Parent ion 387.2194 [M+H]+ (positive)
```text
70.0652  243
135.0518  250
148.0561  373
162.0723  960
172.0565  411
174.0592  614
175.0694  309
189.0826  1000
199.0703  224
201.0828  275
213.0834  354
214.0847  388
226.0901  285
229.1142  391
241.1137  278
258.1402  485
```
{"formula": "C21H27FN4O2", "fragments": "258.1402 C15H17FN3+; 189.0826 C11H10FN2+; 174.0592 C10H7FN2+", "smiles": "CC1(C)Cc2c(cnn2-c2ccc(F)cc2)CN(C(=O)COC2(C)CNC2)C1", "instrument": "Bruker timsTOF Pro 2", "collision_energy": "60 eV", "ccs": "192.8"}
